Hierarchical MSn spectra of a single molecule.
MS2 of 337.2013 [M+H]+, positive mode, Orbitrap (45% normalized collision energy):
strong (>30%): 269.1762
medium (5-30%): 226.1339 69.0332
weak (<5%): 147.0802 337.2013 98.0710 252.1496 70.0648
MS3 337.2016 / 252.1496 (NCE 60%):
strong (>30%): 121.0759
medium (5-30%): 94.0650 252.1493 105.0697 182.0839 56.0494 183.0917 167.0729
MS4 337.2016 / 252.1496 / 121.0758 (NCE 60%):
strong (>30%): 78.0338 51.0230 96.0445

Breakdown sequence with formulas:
C20H25N4O+, minus C4H7NO gives C16H18N3+, minus C9H9N gives C7H9N2+
1. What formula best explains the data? C20H24N4O
2. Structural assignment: c1cc(N2CCN(C(=O)C3CC3)CC2)nnc1-c1ccc(C)cc1C
